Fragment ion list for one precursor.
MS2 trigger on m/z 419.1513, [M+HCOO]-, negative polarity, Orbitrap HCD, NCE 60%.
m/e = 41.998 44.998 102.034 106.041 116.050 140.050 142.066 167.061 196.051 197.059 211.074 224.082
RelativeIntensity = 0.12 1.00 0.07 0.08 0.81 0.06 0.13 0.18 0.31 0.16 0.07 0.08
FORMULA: C22H19FN4O
SMILES: Cn1ccnc1C(NC(=O)C1CC1c1ccc(C#N)cc1)c1ccccc1F
